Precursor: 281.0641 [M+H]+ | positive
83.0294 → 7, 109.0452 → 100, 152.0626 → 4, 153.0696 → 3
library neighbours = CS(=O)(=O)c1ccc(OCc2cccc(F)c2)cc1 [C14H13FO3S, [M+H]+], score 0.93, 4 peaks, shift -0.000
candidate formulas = C11H18Cl2N2S (+0.2 ppm), C14H13FO3S (-0.4 ppm), C7H10F2N6O2S (+5.1 ppm), C10H12F3N2O2P (-7.2 ppm); 44 CHNOPSFCl formulas within 10 ppm
formula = C14H13FO3S
fragments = 152.0626 C12H8+, 109.0452 C7H6F+
diagnostic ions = 109.0452 = fluorobenzyl
smiles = CS(=O)(=O)c1ccc(OCc2ccccc2F)cc1
name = 1-[(2-fluorophenyl)methoxy]-4-methanesulfonylbenzene
instrument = Bruker timsTOF Pro 2
collision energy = 40 eV
ccs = 165.7
